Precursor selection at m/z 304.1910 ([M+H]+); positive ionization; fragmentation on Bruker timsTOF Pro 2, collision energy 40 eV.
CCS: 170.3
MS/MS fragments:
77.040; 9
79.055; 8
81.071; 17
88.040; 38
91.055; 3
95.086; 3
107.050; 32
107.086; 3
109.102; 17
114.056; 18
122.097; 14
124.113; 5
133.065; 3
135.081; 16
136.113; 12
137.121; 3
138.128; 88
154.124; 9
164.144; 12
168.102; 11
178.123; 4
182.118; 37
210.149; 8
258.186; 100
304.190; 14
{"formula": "C18H25NO3", "precursor_ion": "C18H26NO3+", "fragments": "258.186 C17H24NO+, 182.118 C10H16NO2+, 138.128 C9H16N+, 107.050 C7H7O+, 88.040 C3H6NO2+", "smiles": "C1CCCC2C1CC(C(=O)O)N2CCCOc1ccccc1", "name": "1-(3-phenoxypropyl)-octahydro-1H-indole-2-carboxylic acid"}
